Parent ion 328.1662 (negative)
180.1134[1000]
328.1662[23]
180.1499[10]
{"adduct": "[M-H]-", "candidate_formulas": "C18H23N3O3 (-1.4 ppm), C12H24N7O2P (+1.7 ppm), C13H23F4N3O2 (+2.5 ppm), C18H26ClF2N (+3.9 ppm), C13H26F3N3OS (-4.2 ppm); 18 CHNOPSFCl formulas within 5 ppm", "formula": "C18H23N3O3", "fragments": "180.1134 C9H14N3O-", "rdbe": "9", "smiles": "Cc1c(C(=O)NCC(C(=O)O)c2ccccc2)cnn1C(C)(C)C", "name": "3-[(1-tert-butyl-5-methyl-1H-pyrazol-4-yl)formamido]-2-phenylpropanoic acid", "instrument": "Orbitrap ID-X", "collision_energy": "15% (normalized)"}
